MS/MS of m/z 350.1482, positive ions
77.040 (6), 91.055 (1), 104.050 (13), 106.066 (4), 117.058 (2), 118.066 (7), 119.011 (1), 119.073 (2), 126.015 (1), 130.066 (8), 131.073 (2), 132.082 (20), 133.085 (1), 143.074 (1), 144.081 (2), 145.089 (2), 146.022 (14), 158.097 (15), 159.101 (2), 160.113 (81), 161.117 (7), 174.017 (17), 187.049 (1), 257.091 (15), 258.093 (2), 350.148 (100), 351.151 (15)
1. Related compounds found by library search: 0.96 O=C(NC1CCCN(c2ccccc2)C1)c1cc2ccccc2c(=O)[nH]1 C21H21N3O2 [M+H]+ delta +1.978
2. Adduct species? [M+H]+
3. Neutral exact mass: 349.1402
4. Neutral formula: C18H18F3N3O
5. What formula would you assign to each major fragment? 257.091 C12H12F3N2O+, 174.017 C7H3F3NO+, 146.022 C6H3F3N+
6. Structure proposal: O=C(NC1CCCN(c2ccccc2)C1)c1ccncc1C(F)(F)F
7. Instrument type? Bruker timsTOF Pro 2
8. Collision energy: 20/40/60 eV combined
9. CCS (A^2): 181.4
